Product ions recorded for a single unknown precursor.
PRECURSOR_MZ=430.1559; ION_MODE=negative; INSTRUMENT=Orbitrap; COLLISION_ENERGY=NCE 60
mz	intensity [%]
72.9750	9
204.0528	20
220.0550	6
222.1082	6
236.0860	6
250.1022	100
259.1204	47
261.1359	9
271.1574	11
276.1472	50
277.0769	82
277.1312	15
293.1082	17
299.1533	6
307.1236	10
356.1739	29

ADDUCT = [M-H]-
FORMULA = C20H25N5O4S
GROUPS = amide, thioether, furan, pyrimidine
SMILES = c1coc(CNC(=O)CSc2nc(CC(C)(C)C)nc3c2c(=O)n(C)c(=O)n3C)c1
